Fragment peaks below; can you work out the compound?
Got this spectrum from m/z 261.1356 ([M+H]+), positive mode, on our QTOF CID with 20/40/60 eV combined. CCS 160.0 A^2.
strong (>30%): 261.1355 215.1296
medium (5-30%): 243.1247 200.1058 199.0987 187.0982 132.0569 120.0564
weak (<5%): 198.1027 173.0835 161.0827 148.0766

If [M+H]+ is correct, the neutral compound is 261.1356 - 1.0073 = 260.1283 Da.
Q: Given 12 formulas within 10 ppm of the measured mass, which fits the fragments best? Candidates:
C10H17FN4O3 -0.6 ppm, 12%
C13H16N4O2 +3.8 ppm, 80%
C13H24OS2 +5.6 ppm, 5%
C8H16F4N4O +8.8 ppm, 18%
The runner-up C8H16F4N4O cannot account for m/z 215.1296, which C13H16N4O2 explains as C12H15N4+.
C13H16N4O2 was retained as the molecular formula: +3.8 ppm, RDBE 8, best fragment agreement.
Consistent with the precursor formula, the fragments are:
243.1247 C13H15N4O+, loss of water (H2O)
215.1296 C12H15N4+, loss of formic acid (or H2O + CO) (CH2O2)
199.0987 C11H11N4+, loss of C2H6O2
187.0982 C10H11N4+, loss of C3H6O2 (methyl acetate or propionic acid)
132.0569 C7H6N3+, loss of C6H11NO2
Observed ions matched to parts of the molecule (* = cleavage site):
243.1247 *C(=O)C1(C)CCN(c2nccn3nc(C)cc23)C1
215.1296 *C1(C)CCN(c2nccn3nc(C)cc23)C1
187.0982 *CCN(C*)c1nccn2nc(C)cc12
132.0569 *c1nccn2nc(C)cc12
Hit: 3-methyl-1-{2-methylpyrazolo[1,5-a]pyrazin-4-yl}pyrrolidine-3-carboxylic acid, C13H16N4O2, Cc1cc2c(N3CCC(C)(C(=O)O)C3)nccn2n1
